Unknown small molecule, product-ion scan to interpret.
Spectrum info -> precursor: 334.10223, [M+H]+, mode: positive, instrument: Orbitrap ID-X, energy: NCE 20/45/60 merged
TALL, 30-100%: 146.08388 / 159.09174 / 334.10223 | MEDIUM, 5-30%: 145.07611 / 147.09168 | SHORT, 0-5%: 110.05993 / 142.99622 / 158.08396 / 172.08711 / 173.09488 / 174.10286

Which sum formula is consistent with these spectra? C16H16FN3O2S. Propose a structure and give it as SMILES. Cc1ccn2cc(CCNS(=O)(=O)c3ccc(F)cc3)nc2c1.
